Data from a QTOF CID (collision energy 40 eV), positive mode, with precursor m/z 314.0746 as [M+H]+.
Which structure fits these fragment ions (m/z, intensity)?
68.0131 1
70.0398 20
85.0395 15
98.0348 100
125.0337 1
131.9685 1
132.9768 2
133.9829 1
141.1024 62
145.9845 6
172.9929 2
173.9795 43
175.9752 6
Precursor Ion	C11H16N5O2S2+
Fragments	173.9795 C4H4N3OS2+; 141.1024 C7H13N2O+; 85.0395 C3H5N2O+
Formula	C11H15N5O2S2
Rdbe	7
Smiles	C(=O)(CSc1nnc(N)s1)Nc1cc(C(C)(C)C)no1
